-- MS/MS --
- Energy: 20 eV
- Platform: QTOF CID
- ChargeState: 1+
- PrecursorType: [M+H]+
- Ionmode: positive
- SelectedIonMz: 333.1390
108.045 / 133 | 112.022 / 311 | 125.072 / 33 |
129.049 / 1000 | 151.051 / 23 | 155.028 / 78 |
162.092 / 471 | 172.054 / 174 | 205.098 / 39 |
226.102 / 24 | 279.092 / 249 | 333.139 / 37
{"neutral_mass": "332.1307", "candidate_formulas": "C11H23F2N2O5P (+1.4 ppm), C16H20N4O2S (+3.1 ppm), C15H22ClF5 (-3.9 ppm), C10H23Cl2FN6O (+6.9 ppm), C15H19F3N2O3 (-9.2 ppm); 64 CHNOPSFCl formulas within 10 ppm", "formula": "C16H20N4O2S", "rdbe": "9", "smiles": "Cc1nc(CNC(=O)NCc2ccc(OCC3CC3)nc2)cs1"}
